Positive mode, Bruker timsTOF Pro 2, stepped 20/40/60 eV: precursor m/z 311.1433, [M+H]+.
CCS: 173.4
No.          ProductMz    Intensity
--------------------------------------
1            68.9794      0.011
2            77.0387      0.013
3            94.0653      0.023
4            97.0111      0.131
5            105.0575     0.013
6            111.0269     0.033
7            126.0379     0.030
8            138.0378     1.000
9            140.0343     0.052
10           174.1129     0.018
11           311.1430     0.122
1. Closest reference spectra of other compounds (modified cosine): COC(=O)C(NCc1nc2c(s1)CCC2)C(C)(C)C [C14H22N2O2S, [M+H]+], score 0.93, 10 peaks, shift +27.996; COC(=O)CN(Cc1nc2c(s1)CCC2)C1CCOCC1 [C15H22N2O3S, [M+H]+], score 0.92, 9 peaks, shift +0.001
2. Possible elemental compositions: C10H17F3N6O2 (-1.6 ppm), C13H27O4PS (-2.4 ppm), C15H22N2O3S (+2.9 ppm), C14H25Cl2FN2 (-6.0 ppm), C12H18N6O4 (-9.4 ppm); 35 CHNOPSFCl formulas within 10 ppm
3. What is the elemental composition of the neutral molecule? C15H22N2O3S
4. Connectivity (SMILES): COC(=O)C1(CNCc2nc3c(s2)CCC3)CCOCC1
